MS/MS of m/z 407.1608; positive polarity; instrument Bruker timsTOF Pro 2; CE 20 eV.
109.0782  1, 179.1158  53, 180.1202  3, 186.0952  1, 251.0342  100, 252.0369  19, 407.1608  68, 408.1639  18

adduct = [M+Na]+
formula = C19H21FN6O2
fragments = 251.0342 C11H5FN4NaO+, 179.1158 C8H16N2NaO+
rdbe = 12
smiles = CN1CCOC2CCN(C(=O)Nc3ccn(-c4cccc(F)c4C#N)n3)CC21
